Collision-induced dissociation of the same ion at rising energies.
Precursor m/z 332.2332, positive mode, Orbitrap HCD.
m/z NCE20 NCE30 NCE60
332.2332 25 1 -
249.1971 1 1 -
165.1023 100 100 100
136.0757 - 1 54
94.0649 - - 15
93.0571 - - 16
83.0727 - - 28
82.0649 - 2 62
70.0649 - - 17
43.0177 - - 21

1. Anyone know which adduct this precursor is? [M+H]+
2. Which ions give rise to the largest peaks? 165.1023 C9H13N2O+; 136.0757 C8H10NO+; 94.0649 C6H8N+; 93.0571 C6H7N+; 83.0727 C5H9N+; 82.0649 C5H8N+; 70.0649 C4H8N+; 43.0177 C2H3O+
3. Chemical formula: C19H29N3O2
4. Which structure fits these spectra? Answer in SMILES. Cc1cc(C2CCCN2CC(=O)N2CCCC3CCCCC32)no1
